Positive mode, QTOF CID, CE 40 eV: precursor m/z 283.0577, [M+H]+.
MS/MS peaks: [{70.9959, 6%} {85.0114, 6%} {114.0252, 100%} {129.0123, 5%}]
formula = C12H14N2O2S2
groups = benzene ring
smiles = Cc1ccc(S(=O)(=O)Cc2snnc2C)cc1C
